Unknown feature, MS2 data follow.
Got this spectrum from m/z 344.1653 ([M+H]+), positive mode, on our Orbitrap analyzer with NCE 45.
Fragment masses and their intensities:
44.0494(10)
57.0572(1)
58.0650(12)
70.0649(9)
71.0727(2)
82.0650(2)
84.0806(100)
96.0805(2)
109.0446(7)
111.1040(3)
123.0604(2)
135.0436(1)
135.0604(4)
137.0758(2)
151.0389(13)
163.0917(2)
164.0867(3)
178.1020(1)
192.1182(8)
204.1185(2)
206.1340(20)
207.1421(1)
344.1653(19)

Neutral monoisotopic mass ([M+H]+): 344.1653 - 1.0073 = 343.1580 Da
Formula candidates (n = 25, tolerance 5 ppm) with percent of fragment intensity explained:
C18H24F3NS -0.4 ppm, 99%
C20H22FNO3 -1.0 ppm, 99%
C13H19F2N7O2 +3.5 ppm, 93%
C17H23F2NO4 -4.3 ppm, 99%
Although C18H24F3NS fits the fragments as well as C20H22FNO3 does, the formula is C20H22FNO3 (-1.0 ppm, RDBE 10).
What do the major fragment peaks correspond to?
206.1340 C13H17FN+, loss of C7H6O3
151.0389 C8H7O3+, loss of C12H16FN
84.0806 C5H10N+, loss of C15H13FO3; tetrahydropyridinium (piperidine type)
58.0650 C3H8N+, loss of C17H15FO3
44.0494 C2H6N+, loss of C18H17FO3
Each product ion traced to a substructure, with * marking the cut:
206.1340 *CC1CN(C)CCC1c1ccc(F)cc1
151.0389 *COc1ccc2c(c1)OCO2
Compound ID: N-Methylparoxetine; molecular formula C20H22FNO3; SMILES c1(F)ccc(C2CCN(C)CC2COc2ccc3c(c2)OCO3)cc1
